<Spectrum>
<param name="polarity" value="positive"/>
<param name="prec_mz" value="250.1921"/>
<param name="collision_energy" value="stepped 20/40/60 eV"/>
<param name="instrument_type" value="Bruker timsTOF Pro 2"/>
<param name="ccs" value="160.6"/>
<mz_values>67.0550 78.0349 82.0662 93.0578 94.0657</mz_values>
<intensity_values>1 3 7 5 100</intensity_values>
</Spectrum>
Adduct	[M+H]+
Formula	C14H23N3O
Precursor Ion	C14H24N3O+
Groups	urea
Smiles	Cn1ccc(CNC(=O)NC2(C)CCCCC2)c1
